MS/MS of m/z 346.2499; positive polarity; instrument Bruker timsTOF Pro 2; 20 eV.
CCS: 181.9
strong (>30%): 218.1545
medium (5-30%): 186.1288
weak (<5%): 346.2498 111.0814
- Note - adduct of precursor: [M+H]+
- Monoisotopic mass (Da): 345.2416
- Formula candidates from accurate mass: C17H32FN3O3 (-0.4 ppm), C20H31N3O2 (+2.9 ppm), C17H32F5N (-8.3 ppm); 14 CHNOPSFCl formulas within 10 ppm
- Give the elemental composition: C20H31N3O2
- Precursor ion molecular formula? C20H32N3O2+
- Main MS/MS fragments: 218.1545 C14H20NO+; 186.1288 C13H16N+
- Suggested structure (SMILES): COC1CCC(Nc2ccccc2CN2CCCC(C(N)=O)C2)CC1
